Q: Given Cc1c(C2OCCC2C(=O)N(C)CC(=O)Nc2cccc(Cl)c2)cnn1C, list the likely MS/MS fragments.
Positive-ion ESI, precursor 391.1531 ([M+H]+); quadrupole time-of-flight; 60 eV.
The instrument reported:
97.0287	100	C5H5O2+
109.0766	27	C6H9N2+
123.0558	18	C6H7N2O+
147.0923	17	C9H11N2+
123.0918	10	C7H11N2+
137.1076	8	C8H13N2+
132.0684	7	C8H8N2+
106.0655	5	C7H8N+
165.1027	5	C9H13N2O+
140.0266	5	C7H7ClN+
97.0768	4	C5H9N2+
193.0974	4	C10H13N2O2+
125.0714	4	C6H9N2O+
69.0343	3	C4H5O+
135.0920	3	C8H11N2+
CCS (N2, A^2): 184.1
